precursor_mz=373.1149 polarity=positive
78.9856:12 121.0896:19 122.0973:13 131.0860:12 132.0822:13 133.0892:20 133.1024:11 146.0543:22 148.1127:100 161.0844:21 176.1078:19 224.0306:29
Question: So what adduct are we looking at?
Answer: [M+H]+
Question: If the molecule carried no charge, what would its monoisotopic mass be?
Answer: 372.1068
Question: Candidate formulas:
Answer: C15H18F2N4O3S (+2.3 ppm), C16H21ClN2O6 (-3.2 ppm), C14H20ClF3N2O4 (+3.4 ppm), C21H19F2O2P (-3.9 ppm), C20H18ClFN2O2 (+9.5 ppm); 132 CHNOPSFCl formulas within 10 ppm
Question: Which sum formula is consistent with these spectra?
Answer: C15H18F2N4O3S
Question: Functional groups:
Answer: amide; sulfone; benzene ring
Question: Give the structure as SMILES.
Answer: Cc1ccc(NC(=O)C(C)n2nc(C(F)F)c(S(C)(=O)=O)n2)c(C)c1
Question: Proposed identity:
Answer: 2-[4-(difluoromethyl)-5-methanesulfonyl-2H-1,2,3-triazol-2-yl]-N-(2,4-dimethylphenyl)propanamide
Question: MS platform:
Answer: Bruker timsTOF Pro 2
Question: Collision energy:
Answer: 40 eV
Question: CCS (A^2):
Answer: 185.9
